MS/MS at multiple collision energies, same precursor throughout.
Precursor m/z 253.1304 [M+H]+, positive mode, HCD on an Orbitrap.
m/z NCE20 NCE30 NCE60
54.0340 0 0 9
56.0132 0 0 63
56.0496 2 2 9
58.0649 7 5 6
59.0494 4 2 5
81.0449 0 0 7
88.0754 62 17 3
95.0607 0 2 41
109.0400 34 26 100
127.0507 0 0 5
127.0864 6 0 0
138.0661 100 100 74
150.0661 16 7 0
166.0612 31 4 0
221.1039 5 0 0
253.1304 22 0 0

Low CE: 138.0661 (C6H8N3O+) most intense. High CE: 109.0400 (C5H5N2O+) most intense.
1. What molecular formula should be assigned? C11H16N4O3
2. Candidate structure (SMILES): COCCN1CN(C(=O)c2ccnn2C)CC1=O
